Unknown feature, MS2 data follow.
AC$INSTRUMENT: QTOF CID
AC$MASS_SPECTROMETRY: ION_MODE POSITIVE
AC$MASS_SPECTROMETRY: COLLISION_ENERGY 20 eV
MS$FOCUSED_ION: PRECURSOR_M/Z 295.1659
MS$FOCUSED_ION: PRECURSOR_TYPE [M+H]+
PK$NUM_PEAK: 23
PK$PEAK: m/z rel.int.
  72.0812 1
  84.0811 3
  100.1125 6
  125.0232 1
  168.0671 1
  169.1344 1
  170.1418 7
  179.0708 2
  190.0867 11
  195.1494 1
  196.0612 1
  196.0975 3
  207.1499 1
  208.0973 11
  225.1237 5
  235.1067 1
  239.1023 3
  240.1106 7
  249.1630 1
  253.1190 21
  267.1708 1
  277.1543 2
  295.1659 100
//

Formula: C15H22N2O4
Smiles: o1cc(O)c(=O)cc1CN1CC(=O)N(C(C)C)C(C)(C)C1
